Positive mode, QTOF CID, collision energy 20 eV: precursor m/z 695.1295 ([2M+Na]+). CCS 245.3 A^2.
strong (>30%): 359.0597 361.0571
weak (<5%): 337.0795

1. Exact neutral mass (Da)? 336.0699
2. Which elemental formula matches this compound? C16H17ClN2O2S
